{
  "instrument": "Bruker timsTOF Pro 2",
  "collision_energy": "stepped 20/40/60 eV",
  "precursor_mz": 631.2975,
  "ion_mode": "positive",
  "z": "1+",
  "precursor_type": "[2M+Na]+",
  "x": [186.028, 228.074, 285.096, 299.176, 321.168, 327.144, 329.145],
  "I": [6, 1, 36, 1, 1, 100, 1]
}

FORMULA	C15H20N4O3
SMILES	CC(=O)NC(C)(C)c1noc(-c2cccnc2OC(C)C)n1
NAME	N-(2-{5-[2-(propan-2-yloxy)pyridin-3-yl]-1,2,4-oxadiazol-3-yl}propan-2-yl)acetamide
